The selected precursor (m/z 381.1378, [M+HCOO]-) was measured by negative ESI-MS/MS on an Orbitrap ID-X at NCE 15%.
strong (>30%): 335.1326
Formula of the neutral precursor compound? C16H18F2N4O2. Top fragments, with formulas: 335.1326 C16H17F2N4O2-. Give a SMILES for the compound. CC(=O)N1CCC(NC(=O)Cn2cnc3cc(F)c(F)cc32)CC1.
